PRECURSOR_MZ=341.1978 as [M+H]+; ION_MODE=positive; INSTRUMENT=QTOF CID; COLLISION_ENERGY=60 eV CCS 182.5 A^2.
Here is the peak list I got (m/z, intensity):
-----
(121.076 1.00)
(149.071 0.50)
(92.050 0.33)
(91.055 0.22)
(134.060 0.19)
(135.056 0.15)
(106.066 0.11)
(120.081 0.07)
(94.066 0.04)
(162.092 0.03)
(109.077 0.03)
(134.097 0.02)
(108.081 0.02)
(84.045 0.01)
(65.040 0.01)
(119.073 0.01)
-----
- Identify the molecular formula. C19H24N4O2
- Annotation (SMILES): Cc1ccc(NC(=O)CN(C)CCC(=O)Nc2ccccc2C)nc1
